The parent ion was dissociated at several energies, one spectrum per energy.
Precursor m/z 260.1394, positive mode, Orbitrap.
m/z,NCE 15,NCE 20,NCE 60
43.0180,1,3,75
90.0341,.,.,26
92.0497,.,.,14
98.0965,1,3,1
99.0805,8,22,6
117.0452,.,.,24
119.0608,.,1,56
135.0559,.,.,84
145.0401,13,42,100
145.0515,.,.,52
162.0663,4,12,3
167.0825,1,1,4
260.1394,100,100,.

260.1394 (C14H18N3O2+) is most intense at low collision energy but is overtaken by 145.0401 (C8H5N2O+) at high collision energy.
{"adduct": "[M+H]+", "fragments": "162.0663 C8H8N3O+; 145.0401 C8H5N2O+; 119.0608 C7H7N2+; 117.0452 C7H5N2+; 99.0805 C6H11O+; 92.0497 C6H6N+; 43.0180 C2H3O+", "formula": "C14H17N3O2", "smiles": "CC1OCCC1(C)NC(=O)c1cccc2[nH]ncc12"}
